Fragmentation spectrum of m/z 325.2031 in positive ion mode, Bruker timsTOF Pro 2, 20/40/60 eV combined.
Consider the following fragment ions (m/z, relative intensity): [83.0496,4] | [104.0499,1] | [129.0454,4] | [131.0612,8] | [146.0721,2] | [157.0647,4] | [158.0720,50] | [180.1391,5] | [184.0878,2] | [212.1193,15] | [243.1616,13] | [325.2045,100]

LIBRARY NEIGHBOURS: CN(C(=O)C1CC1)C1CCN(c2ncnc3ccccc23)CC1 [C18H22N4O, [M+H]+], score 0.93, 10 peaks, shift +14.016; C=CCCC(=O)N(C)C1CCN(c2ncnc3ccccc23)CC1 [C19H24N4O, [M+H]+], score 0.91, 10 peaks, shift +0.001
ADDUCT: [M+H]+
FORMULA: C19H24N4O
FRAGMENTS: 243.1616 C14H19N4+; 212.1193 C13H14N3+; 158.0720 C9H8N3+
RDBE: 10
GROUPS: amide, benzene ring, piperidine, pyrimidine
SMILES: CC1CC1C(=O)N(C)C1CCN(c2ncnc3ccccc23)CC1
NAME: N,2-dimethyl-N-[1-(quinazolin-4-yl)piperidin-4-yl]cyclopropane-1-carboxamide
